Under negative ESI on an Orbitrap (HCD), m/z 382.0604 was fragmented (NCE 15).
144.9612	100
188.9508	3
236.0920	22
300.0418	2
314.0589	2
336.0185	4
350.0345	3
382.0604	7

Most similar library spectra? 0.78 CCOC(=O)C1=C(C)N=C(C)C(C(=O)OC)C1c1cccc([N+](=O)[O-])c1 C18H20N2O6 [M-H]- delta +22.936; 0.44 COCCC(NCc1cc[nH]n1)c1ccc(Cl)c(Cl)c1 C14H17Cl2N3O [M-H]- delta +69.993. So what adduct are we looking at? [M-H]-. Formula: C18H19Cl2NO4. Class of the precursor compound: Organoheterocyclic compounds > Pyridines and derivatives > Hydropyridines. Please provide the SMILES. CCOC(=O)C1=C(C)NC(C)=C(C(=O)OC)C1c1cccc(Cl)c1Cl. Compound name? felodipine.
